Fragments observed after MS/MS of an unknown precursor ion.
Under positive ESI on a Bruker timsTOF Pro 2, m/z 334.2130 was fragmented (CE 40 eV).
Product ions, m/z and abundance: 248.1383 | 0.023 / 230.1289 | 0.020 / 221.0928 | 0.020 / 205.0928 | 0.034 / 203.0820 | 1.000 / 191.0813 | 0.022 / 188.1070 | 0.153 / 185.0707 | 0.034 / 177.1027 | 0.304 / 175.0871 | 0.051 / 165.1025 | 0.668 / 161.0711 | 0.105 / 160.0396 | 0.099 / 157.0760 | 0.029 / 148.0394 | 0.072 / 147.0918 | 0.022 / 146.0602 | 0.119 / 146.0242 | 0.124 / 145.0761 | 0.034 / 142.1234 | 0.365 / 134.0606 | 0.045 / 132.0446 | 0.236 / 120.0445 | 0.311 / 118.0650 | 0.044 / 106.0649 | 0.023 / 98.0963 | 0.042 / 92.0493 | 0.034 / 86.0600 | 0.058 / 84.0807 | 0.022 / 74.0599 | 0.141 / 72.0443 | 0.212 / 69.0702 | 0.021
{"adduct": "[M+H]+", "formula": "C18H27N3O3", "name": "3-[2-(3-ethyl-3-methylmorpholin-4-yl)acetamido]-N,N-dimethylbenzamide", "smiles": "C1OCCN(CC(=O)Nc2cccc(C(=O)N(C)C)c2)C1(C)CC"}
